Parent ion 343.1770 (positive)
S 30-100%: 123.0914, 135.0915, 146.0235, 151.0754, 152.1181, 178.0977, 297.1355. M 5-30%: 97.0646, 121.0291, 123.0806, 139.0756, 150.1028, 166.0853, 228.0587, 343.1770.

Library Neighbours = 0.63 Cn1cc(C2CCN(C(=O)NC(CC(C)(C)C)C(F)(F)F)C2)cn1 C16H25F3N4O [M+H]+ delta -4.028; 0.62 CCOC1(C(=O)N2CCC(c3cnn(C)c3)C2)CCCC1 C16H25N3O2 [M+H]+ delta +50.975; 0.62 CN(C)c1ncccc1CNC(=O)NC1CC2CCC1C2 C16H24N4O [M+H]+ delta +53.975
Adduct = [M+H]+
Neutral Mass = 342.1692
Formula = C18H22N4O3
Precursor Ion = C18H23N4O3+
Groups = ester; urea; benzene ring; pyrrolidine; pyrazole
Smiles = N1(C(=O)Nc2ccc(C(=O)OCC)cc2)CCC(c2cnn(C)c2)C1
Instrument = Orbitrap ID-X
Collision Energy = NCE 30%
